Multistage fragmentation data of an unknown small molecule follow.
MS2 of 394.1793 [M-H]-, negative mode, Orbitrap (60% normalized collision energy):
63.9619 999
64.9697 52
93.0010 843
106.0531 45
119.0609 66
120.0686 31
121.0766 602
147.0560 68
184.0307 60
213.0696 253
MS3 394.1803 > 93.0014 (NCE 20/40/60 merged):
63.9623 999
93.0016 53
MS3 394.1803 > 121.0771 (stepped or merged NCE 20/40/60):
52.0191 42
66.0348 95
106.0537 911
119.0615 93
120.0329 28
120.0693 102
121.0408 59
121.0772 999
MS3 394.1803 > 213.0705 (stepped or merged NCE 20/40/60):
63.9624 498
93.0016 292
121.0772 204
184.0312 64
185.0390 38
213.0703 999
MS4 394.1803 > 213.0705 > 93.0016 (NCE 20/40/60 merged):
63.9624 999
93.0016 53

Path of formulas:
C19H28N3O4S- -(C17H23N3O2)-> C2H5O2S-
C19H28N3O4S- -(C12H19NO4S)-> C7H9N2-
C19H28N3O4S- -(C10H15NO2)-> C9H13N2O2S- -(C7H8N2)-> C2H5O2S-
Q: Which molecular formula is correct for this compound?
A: C19H29N3O4S
Q: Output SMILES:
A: O=S(=O)(CC)Nc1ccc(NC(=O)NC2C(C)C(OC)C23CCC3)cc1C
